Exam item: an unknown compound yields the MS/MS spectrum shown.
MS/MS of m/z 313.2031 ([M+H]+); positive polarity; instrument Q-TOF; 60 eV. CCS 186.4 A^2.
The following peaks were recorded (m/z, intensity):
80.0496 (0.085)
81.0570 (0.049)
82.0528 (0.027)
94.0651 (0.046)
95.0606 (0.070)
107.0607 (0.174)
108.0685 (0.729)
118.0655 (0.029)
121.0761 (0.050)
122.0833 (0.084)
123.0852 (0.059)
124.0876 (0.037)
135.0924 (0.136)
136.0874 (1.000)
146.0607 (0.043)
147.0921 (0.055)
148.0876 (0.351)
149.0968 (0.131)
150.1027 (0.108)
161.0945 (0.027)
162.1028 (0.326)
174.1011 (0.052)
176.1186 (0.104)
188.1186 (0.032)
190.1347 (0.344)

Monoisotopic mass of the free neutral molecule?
312.1950
Assigned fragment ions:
190.1347 C11H16N3+; 162.1028 C9H12N3+; 149.0968 C10H13O+; 148.0876 C8H10N3+; 136.0874 C7H10N3+; 135.0924 C8H11N2+; 108.0685 C6H8N2+; 107.0607 C6H7N2+
Label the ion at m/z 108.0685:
C6H8N2+
From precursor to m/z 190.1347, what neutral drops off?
C7H9NO
Based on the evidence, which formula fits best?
C18H24N4O
Total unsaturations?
9
Proposed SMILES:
COc1cccc(NC2CCN(c3cc(C)nc(C)n3)CC2)c1
